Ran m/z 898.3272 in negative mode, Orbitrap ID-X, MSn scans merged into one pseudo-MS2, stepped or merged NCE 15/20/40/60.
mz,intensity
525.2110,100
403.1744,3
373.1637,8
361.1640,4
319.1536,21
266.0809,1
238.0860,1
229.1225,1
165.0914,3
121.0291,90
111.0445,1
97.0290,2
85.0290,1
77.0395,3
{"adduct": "[M+HCOO]-", "formula": "C47H51NO14", "groups": "ester, amide, ketone, alcohol, benzene ring", "smiles": "CC(=O)OC1C(=O)C2(C)C(O)CC3OCC3(OC(C)=O)C2C(OC(=O)c2ccccc2)C2(O)CC(OC(=O)C(O)C(NC(=O)c3ccccc3)c3ccccc3)C(C)=C1C2(C)C", "name": "7-Epitaxol", "main_family": "Taxaceae"}
